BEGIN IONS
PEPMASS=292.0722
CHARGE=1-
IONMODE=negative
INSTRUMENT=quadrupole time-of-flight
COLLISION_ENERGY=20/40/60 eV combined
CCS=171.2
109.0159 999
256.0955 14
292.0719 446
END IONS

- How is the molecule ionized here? [M-H]-
- Which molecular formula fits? C11H12ClN7O
- Determine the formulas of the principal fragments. 109.0159 C3HN4O-
- Molecular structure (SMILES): n1c(N2CCCC2)ncc(Cl)c1C(=O)Nc1nnc[nH]1
- Name: 5-chloro-2-(pyrrolidin-1-yl)-N-(4H-1,2,4-triazol-3-yl)pyrimidine-4-carboxamide
